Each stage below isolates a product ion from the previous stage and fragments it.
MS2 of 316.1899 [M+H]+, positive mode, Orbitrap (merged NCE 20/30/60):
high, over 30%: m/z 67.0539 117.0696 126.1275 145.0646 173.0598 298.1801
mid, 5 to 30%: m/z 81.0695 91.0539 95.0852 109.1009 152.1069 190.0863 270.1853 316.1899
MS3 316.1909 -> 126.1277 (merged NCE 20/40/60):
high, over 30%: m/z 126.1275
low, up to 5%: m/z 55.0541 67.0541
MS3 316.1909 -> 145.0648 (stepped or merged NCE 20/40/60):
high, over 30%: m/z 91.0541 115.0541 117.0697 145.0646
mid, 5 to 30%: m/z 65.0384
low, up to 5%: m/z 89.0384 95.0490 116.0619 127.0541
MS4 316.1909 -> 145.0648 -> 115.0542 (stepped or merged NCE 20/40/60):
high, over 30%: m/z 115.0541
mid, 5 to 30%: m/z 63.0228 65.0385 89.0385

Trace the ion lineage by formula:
C19H26NO3+ -(C11H10O3)-> C8H16N+
C19H26NO3+ -(C9H17NO2)-> C10H9O+ -(CH2O)-> C9H7+
Question: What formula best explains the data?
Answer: C19H25NO3
Question: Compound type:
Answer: Phenylpropanoids and polyketides > Phenylpropanoic acids
Question: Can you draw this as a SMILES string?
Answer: O=C(O)C(CC(=O)N1CC2CCCCC2C1)Cc1ccccc1
Question: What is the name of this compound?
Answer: Mitiglinide
